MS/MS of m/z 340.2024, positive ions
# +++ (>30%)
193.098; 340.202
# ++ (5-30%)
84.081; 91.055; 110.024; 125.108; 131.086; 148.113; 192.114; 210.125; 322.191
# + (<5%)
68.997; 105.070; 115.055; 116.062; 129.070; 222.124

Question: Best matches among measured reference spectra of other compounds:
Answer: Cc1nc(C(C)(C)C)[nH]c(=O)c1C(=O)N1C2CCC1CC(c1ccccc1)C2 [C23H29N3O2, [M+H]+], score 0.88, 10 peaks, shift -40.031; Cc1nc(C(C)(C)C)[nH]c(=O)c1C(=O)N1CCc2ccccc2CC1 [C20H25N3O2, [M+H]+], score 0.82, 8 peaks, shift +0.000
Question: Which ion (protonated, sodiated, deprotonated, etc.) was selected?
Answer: [M+H]+
Question: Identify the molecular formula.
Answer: C20H25N3O2
Question: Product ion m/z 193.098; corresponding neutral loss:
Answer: C10H13N
Question: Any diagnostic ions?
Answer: 91.055 = benzyl/tropylium
Question: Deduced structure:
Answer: Cc1ccccc1C1CC1NC(=O)c1c(C)nc(C(C)(C)C)[nH]c1=O
Question: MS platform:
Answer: Bruker timsTOF Pro 2
Question: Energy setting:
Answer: 20/40/60 eV combined
Question: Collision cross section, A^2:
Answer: 188.9
